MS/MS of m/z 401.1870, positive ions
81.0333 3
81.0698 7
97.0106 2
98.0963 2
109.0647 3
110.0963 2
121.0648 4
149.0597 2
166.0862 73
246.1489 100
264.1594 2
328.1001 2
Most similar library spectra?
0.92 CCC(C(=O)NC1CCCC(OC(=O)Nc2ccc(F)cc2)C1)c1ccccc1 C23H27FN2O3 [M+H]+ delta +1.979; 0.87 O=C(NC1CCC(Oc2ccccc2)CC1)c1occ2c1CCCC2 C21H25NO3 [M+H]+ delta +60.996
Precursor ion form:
[M+H]+
Possible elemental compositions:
C15H33N2O6PS (+0.1 ppm), C22H25FN2O4 (-0.3 ppm), C21H30ClFO4 (-4.9 ppm); 54 CHNOPSFCl formulas within 5 ppm
Formula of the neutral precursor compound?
C22H25FN2O4
Annotated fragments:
246.1489 C15H20NO2+; 166.0862 C9H12NO2+; 81.0698 C6H9+
Deduced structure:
Cc1cccc(OCC(=O)NC2CCCC(OC(=O)Nc3ccc(F)cc3)C2)c1
MS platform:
Orbitrap ID-X
Which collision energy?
NCE 20
